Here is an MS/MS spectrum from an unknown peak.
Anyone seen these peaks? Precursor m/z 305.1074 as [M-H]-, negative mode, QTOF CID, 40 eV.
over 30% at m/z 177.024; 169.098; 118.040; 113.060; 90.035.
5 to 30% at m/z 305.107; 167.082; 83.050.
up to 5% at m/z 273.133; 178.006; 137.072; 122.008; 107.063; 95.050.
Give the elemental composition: C14H18N4O2S. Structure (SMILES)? OCC1(CNc2nnc(-c3ccccn3)s2)CCOCC1. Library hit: [4-({[5-(pyridin-2-yl)-1,3,4-thiadiazol-2-yl]amino}methyl)oxan-4-yl]methanol.
